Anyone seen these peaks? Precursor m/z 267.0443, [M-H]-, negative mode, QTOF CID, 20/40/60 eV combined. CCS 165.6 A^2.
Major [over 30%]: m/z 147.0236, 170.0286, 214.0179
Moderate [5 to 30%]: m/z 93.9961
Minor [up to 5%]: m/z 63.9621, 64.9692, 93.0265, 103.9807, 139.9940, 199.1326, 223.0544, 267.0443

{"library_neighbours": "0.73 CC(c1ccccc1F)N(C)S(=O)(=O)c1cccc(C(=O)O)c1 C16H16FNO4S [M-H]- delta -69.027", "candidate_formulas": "C11H12N2O4S (-0.8 ppm), C11H9F5O2 (-2.6 ppm), C9H17O5PS (-6.9 ppm); 38 CHNOPSFCl formulas within 10 ppm", "formula": "C11H12N2O4S", "fragments": "223.0544 C10H11N2O2S-; 214.0179 C8H8NO4S-; 170.0286 C7H8NO2S-; 147.0236 C4H7N2O2S-; 103.9807 C2H2NO2S-; 93.9961 CH4NO2S-; 64.9692 HO2S-; 63.9621 O2S-", "smiles": "CN(CCC#N)S(=O)(=O)c1cccc(C(=O)O)c1", "name": "3-[(2-cyanoethyl)(methyl)sulfamoyl]benzoic acid"}
